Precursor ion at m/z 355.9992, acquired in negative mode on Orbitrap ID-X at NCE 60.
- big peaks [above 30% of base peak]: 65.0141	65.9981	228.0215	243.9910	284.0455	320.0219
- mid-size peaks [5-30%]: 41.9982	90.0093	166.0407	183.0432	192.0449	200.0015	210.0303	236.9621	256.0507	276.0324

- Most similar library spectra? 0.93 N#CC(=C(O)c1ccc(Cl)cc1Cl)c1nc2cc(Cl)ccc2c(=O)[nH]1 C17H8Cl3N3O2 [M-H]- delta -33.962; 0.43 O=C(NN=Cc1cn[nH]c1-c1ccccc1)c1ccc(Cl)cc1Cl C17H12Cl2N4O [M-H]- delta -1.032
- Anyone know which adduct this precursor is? [M-H]-
- What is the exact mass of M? 357.0072
- Formulas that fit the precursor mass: C13H7ClF3N5S (+0.6 ppm), C17H9Cl2N3O2 (-2.0 ppm), C7H8F5N3O6S (+3.0 ppm); 69 CHNOPSFCl formulas within 5 ppm
- Which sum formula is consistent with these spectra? C17H9Cl2N3O2
- What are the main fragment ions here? 320.0219 C17H7ClN3O2-, 284.0455 C17H6N3O2-, 276.0324 C16H7ClN3-, 210.0303 C11H4N3O2-, 65.9981 C3NO-
- Canonical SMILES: N#CC(=C(O)c1ccc(Cl)cc1Cl)c1nc2ccccc2c(=O)[nH]1
- Record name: Ciliobrevin A
